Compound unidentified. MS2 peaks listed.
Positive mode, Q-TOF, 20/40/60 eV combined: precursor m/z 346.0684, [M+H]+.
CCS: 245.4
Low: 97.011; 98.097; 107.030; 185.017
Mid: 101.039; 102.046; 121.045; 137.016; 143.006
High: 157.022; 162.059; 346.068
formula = C15H17ClFNO3S
smiles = O=C(CCc1ccc(Cl)c(F)c1)N1CC2CS(=O)(=O)CC2C1
